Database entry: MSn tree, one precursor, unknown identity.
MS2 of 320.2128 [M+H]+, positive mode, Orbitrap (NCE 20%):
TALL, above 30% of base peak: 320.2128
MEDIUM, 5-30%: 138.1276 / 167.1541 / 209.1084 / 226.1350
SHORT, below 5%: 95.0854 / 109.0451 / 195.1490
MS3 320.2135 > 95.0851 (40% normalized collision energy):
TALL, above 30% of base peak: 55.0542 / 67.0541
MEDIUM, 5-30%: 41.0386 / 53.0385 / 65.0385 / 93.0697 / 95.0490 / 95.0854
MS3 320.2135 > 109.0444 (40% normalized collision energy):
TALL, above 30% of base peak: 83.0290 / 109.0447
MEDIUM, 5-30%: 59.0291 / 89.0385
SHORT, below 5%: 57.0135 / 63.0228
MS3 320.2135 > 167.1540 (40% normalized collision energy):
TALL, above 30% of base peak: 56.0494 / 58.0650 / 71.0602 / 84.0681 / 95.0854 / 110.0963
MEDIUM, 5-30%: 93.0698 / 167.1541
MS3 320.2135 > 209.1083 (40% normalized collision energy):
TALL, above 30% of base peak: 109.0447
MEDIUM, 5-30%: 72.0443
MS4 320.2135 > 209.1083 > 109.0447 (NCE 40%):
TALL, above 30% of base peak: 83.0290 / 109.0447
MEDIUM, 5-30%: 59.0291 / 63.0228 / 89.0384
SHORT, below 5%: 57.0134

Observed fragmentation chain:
C18H27FN3O+ -(C11H16FN3O)-> C7H11+
C18H27FN3O+ -(C11H21N3O)-> C7H6F+
C18H27FN3O+ -(C8H8FNO)-> C10H19N2+
C18H27FN3O+ -(C7H13N)-> C11H14FN2O+ -(C4H8N2O)-> C7H6F+
Q: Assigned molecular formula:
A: C18H26FN3O
Q: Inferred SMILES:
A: O=C(CN1CCNCC12CCCCC2)NCc1ccc(F)cc1
Q: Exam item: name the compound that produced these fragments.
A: 2-{1,4-diazaspiro[5.5]undecan-1-yl}-N-[(4-fluorophenyl)methyl]acetamide
